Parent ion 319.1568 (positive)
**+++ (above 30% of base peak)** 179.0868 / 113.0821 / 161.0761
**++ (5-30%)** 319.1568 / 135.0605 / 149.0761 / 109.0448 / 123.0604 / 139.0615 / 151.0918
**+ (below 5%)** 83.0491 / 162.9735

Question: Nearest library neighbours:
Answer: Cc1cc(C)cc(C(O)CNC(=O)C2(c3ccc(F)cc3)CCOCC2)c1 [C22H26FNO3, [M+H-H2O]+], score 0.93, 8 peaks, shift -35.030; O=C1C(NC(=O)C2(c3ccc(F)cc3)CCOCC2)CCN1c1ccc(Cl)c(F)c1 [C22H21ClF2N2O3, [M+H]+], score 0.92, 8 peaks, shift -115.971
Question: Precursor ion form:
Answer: [M+H]+
Question: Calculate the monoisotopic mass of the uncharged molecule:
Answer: 318.1492
Question: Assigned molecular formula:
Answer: C16H19FN4O2
Question: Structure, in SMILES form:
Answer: c1(F)cccc(C2(C(=O)Nc3nncn3CC)CCOCC2)c1
Question: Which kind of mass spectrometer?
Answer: Orbitrap ID-X
Question: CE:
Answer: NCE 30%
